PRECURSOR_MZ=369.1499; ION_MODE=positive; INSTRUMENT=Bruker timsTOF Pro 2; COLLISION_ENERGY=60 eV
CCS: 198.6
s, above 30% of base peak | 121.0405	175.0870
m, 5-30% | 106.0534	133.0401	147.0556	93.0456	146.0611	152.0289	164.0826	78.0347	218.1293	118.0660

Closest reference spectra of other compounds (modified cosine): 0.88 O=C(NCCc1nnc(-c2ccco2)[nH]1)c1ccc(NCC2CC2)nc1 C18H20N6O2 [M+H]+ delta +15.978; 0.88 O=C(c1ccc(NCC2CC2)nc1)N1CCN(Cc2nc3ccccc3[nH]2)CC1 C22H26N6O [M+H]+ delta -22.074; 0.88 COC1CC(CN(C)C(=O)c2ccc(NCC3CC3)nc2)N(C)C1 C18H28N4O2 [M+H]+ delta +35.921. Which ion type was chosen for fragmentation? [M+H]+. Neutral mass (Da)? 368.1419. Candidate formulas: C17H24F4O2S (-1.9 ppm), C18H20N6OS (+1.9 ppm), C14H28N2O5S2 (-3.6 ppm), C20H20F4O2 (+7.3 ppm), C19H25FO4S (-8.5 ppm); 95 CHNOPSFCl formulas within 10 ppm. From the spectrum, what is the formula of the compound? C18H20N6OS. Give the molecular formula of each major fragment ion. 175.0870 C10H11N2O+, 152.0289 C6H6N3S+, 147.0556 C8H7N2O+, 146.0611 C9H8NO+, 133.0401 C7H5N2O+, 121.0405 C6H5N2O+, 106.0534 C6H6N2+, 93.0456 C5H5N2+. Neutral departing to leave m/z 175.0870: C8H10N4S. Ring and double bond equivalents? 12. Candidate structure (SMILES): O=C(NCCNc1ncnc2sccc12)c1ccc(NCC2CC2)nc1.
